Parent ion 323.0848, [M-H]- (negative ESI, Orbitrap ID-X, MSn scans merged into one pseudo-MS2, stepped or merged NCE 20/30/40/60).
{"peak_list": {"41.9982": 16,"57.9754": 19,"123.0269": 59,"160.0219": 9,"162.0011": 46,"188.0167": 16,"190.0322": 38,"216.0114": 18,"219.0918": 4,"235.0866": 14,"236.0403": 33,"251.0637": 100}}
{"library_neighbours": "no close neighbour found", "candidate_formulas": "C13H16F4N2OS (+0.4 ppm), C11H19ClFN4O2P (+0.8 ppm), C19H17O3P (+1.7 ppm), C16H18FO4P (-1.8 ppm), C18H16N2O2S (-3.6 ppm); 36 CHNOPSFCl formulas within 5 ppm", "formula": "C18H16N2O2S", "fragments": "251.0637 C15H11N2S-, 162.0011 C8H4NOS-, 123.0269 C7H7S-", "groups": "lactam, thioether, benzene ring", "smiles": "Cc1ccc(N2C(=O)CCSC23C(=O)Nc2ccccc23)cc1"}
